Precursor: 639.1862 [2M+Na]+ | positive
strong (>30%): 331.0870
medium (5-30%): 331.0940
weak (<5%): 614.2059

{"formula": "C15H14F2N2O3", "precursor_ion": "C30H28F4N4NaO6+", "instrument": "Bruker timsTOF Pro 2", "collision_energy": "20 eV", "ccs": "234.6"}
